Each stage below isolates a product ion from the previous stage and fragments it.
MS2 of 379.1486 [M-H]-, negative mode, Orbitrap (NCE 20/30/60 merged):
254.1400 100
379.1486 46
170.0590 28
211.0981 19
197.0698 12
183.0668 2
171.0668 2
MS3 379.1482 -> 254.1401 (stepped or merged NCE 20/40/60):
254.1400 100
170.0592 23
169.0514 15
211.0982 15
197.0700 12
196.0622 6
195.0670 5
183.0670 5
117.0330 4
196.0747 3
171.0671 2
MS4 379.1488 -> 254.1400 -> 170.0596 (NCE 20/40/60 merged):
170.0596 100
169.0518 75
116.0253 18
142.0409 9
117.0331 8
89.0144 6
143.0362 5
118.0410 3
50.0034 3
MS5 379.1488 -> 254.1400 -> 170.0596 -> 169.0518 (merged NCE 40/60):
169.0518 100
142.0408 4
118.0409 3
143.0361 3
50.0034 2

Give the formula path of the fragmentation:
C17H18F3N6O- -(C3H2F3NO)-> C14H16N5- -(C5H10N)-> C9H6N4- -(H)-> C9H5N4-
{"formula": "C17H19F3N6O", "name": "Upadacitinib", "smiles": "CCC1CN(C(=O)NCC(F)(F)F)CC1c1cnc2cnc3[nH]ccc3n12"}
